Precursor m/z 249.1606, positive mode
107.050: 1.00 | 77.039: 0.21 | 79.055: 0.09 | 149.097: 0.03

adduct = [M+H]+
candidate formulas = C7H20N8S (+0.6 ppm), C14H20N2O2 (+3.4 ppm), C13H25ClO2 (-4.0 ppm), C9H21ClN6 (+6.9 ppm), C7H17FN8O (+9.6 ppm); 7 CHNOPSFCl formulas within 10 ppm
formula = C14H20N2O2
diagnostic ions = 77.039 = phenyl
smiles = C=CCNC(=O)NCc1cccc(OC(C)C)c1
instrument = Bruker timsTOF Pro 2
collision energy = 40 eV
ccs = 161.9
